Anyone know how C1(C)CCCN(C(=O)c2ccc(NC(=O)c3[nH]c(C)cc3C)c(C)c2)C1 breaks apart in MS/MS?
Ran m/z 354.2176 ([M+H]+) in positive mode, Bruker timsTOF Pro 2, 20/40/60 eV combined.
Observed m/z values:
m/z	INTENSITY
354.2184	89
259.1449	13
233.1657	48
160.0403	11
134.0607	100
126.0919	9
122.0606	9
106.0657	15
96.0813	8
83.0863	3
79.0551	4
77.0393	4
CCS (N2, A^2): 195.9
